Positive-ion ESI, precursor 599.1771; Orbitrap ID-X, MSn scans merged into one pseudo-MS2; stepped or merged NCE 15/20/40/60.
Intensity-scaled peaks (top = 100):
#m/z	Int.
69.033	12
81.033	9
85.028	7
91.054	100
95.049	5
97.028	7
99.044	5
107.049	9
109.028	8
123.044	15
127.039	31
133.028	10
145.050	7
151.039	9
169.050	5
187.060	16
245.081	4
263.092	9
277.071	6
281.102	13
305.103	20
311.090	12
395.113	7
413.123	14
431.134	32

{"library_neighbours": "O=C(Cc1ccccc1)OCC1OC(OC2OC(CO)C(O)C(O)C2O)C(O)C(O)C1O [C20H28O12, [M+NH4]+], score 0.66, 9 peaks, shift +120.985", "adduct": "[M+H]+", "formula": "C30H30O13", "diagnostic_ions": "91.054 = benzyl/tropylium", "class": "Saccharolipids", "np_class": "Shikimates and Phenylpropanoids > Phenylethanoids (C6-C2) > Phenylethanoids", "name": "Jacaglabroside b", "smiles": "O=C1C=CC(O)(CC(=O)OCC2OC(OC(=O)CC3(O)C=CC(=O)C=C3)C(OC(=O)Cc3ccccc3)C(O)C2O)C=C1", "reported_from": "Jacaranda glabra"}
